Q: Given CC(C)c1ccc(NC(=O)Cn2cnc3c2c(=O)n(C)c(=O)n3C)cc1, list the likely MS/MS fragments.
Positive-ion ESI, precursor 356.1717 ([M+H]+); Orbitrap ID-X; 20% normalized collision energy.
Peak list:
> 30 %: 211.0828,221.0672 [C9H9N4O3+],356.1719 [C18H22N5O3+]. 5–30 %: 134.0600 [C8H8NO+],181.0722 [C7H9N4O2+],193.0724 [C8H9N4O2+]. ≤ 5 %: 148.1122 [C10H14N+],338.1614 [C18H20N5O2+].
